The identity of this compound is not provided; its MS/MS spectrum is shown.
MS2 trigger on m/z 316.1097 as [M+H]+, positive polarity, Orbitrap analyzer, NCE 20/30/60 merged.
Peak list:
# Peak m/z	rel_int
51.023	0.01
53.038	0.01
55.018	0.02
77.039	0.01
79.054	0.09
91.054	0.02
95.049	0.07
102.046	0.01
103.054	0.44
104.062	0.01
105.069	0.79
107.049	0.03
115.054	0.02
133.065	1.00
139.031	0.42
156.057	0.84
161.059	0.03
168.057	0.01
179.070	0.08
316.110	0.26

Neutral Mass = 315.1026
Precursor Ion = C18H19ClNO2+
Diagnostic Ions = 91.054 = benzyl/tropylium
Formula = C18H18ClNO2
Smiles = O=C(NCCc1cccc(Cl)c1)C1COc2ccccc2C1
